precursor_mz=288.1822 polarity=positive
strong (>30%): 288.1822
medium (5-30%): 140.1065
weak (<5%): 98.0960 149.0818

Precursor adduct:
[M+H]+
Monoisotopic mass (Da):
287.1746
Based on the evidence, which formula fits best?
C15H21N5O
Assign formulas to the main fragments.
140.1065 C8H14NO+; 98.0960 C6H12N+
Annotation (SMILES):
O=C(C)N1CCC(C)C(N(C)c2ncnc3[nH]ccc23)C1
MS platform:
Orbitrap ID-X
Collision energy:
20% (normalized)
